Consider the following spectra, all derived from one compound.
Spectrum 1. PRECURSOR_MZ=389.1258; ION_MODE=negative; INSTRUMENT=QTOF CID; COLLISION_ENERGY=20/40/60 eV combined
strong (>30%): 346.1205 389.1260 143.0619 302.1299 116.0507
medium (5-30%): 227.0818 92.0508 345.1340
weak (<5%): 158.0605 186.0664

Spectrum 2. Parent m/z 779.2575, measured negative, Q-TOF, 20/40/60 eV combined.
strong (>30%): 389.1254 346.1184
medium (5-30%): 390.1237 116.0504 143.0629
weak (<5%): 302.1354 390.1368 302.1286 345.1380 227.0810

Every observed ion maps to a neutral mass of 390.1331 from 389.1258 as [M-H]-, 390.1324 from 779.2575 as [2M-H]-.
FORMULA: C21H18N4O4
FRAGMENTS: from the [2M-H]- precursor, 389.1254 C21H17N4O4-; 346.1184 C20H16N3O3-; 302.1286 C19H16N3O-; 143.0629 C9H7N2-; 116.0504 C8H6N-
SMILES: NC(=O)c1cc(C(=O)N2Cc3ccccc3CC2C(=O)O)nn1-c1ccccc1
